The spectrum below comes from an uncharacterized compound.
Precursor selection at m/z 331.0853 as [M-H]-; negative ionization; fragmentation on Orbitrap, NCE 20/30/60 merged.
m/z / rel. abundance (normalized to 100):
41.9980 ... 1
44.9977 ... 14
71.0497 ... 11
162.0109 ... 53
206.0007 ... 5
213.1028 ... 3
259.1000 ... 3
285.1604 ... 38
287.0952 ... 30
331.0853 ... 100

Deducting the [M-H]- adduct from the precursor gives 331.0853 + 1.0073 = 332.0926 Da.
formula_candidates=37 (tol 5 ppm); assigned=C17H17ClN2O3; error=-0.6 ppm; rdbe=10
Which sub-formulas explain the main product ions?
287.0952 C16H16ClN2O-, loss of carbon dioxide (CO2)
162.0109 C9H5ClN-, loss of C8H11NO3
71.0497 C4H7O-, loss of C13H9ClN2O2
44.9977 CHO2-, loss of C16H15ClN2O
Structural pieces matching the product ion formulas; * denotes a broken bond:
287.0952 *C1(C)CCCN(C(=O)c2ccc(Cl)c3cccnc23)C1
162.0109 *c1ccc(Cl)c2cccnc12
Compound: 1-(5-chloroquinoline-8-carbonyl)-3-methylpiperidine-3-carboxylic acid. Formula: C17H17ClN2O3. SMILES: CC1(C(=O)O)CCCN(C(=O)c2ccc(Cl)c3cccnc23)C1.
